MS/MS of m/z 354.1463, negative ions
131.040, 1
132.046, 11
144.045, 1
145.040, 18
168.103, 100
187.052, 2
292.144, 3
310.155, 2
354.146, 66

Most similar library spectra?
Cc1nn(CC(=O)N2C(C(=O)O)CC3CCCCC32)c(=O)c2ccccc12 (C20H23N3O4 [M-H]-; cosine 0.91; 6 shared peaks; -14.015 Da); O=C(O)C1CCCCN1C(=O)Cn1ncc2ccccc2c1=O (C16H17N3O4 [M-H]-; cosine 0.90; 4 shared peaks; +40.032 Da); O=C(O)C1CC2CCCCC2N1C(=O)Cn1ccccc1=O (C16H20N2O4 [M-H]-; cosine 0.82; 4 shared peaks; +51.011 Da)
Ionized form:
[M-H]-
Formula:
C19H21N3O4
Formula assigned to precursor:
C19H20N3O4-
Note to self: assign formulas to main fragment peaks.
168.103 C9H14NO2-; 145.040 C8H5N2O-
Structure, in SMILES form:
O=C(O)C1CC2CCCCC2N1C(=O)Cn1ncc2ccccc2c1=O
Instrument:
Bruker timsTOF Pro 2
Energy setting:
20/40/60 eV combined
Collision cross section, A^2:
193.3
